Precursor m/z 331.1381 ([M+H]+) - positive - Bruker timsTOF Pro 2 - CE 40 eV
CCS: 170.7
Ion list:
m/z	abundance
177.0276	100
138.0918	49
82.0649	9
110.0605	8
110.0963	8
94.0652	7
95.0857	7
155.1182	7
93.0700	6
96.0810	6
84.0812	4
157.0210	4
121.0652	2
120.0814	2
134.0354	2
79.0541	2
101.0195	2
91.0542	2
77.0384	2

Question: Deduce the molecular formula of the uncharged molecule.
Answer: C14H17F3N4O2
Question: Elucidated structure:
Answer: Cc1[nH]nc(C(F)(F)F)c1C(=O)NC1CCC(=O)NC12CCC2
